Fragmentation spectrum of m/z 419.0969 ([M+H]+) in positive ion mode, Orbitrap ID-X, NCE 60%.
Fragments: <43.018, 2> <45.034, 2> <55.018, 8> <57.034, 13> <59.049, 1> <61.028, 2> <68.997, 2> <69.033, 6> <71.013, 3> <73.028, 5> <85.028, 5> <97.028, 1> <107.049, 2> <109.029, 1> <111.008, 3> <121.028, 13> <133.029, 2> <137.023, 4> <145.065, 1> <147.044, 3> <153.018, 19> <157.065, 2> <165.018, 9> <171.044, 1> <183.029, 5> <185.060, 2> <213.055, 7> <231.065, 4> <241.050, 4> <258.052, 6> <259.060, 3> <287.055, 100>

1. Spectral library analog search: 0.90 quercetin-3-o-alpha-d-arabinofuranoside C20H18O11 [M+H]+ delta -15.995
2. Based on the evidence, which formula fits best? C20H18O10
3. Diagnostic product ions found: 153.018 = flavonoid A-ring RDA ion (1,3A+)
4. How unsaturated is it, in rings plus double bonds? 12
5. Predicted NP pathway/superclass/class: Shikimates and Phenylpropanoids > Flavonoids
6. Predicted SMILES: O=c1c(OC2OC(CO)C(O)C2O)c(-c2ccc(O)cc2)oc2cc(O)cc(O)c12
7. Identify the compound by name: Juglanin
8. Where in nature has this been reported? Rosa gallica, Polygonum aviculare and 25 more
